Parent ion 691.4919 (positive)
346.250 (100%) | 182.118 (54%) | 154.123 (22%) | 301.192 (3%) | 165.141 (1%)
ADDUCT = [2M+H]+
FORMULA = C20H31N3O2
SMILES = C1CCC(C(=O)Nc2cc(C)cc(CN(C)C)c2)N1C(=O)C(C)(C)C
INSTRUMENT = Bruker timsTOF Pro 2
COLLISION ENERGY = 40 eV
CCS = 259.8
